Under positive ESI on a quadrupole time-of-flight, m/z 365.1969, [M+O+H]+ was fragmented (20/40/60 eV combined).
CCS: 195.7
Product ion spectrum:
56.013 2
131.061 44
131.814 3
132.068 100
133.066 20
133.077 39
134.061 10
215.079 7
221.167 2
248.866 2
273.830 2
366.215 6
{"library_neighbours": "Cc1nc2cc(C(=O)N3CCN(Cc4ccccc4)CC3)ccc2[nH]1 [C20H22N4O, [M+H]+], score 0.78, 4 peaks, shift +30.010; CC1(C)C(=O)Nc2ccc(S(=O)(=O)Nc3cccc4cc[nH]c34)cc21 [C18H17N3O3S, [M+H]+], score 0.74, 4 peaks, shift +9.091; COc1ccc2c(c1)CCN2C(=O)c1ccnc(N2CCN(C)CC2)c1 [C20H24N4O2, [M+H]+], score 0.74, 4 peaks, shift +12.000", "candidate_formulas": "C21H24N4O (-0.9 ppm), C14H21FN10 (+3.6 ppm), C15H29ClN4O3 (+5.4 ppm), C20H29ClN2O (-6.1 ppm), C13H28F4N4S (-6.8 ppm); 32 CHNOPSFCl formulas within 10 ppm", "formula": "C21H24N4O", "fragments": "134.061 C8H8NO+, 133.077 C8H9N2+, 133.066 C9H9O+, 132.068 C8H8N2+, 131.061 C8H7N2+", "smiles": "C(=O)(c1cccc(C)c1C)N1CCN(Cc2nc3ccccc3[nH]2)CC1", "name": "2-{[4-(2,3-dimethylbenzoyl)piperazin-1-yl]methyl}-1H-1,3-benzodiazole"}
